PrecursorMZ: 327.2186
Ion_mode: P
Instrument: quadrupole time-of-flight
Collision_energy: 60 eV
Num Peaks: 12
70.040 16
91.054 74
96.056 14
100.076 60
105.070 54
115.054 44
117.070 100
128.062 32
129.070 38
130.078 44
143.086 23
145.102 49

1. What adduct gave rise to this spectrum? [M+H]+
2. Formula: C19H26N4O
3. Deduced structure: CCn1cnnc1C1CN(CC2CCc3ccccc3C2)CCO1
